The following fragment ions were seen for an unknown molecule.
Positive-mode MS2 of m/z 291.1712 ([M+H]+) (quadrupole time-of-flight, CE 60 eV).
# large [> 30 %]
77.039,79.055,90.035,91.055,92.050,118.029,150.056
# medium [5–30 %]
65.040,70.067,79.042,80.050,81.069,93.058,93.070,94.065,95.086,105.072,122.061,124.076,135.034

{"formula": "C16H22N2O3", "rdbe": "7", "smiles": "COc1ccc(CC(=O)N2CCC(O)CC23CCC3)nc1"}
